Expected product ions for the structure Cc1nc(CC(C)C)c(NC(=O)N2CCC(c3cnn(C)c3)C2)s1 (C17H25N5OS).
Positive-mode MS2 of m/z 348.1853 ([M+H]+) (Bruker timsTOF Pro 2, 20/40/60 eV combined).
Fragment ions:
197.0754: 100%
348.1864: 42%
125.0177: 16%
154.0204: 13%
126.0252: 11%
152.1190: 11%
135.0924: 2%
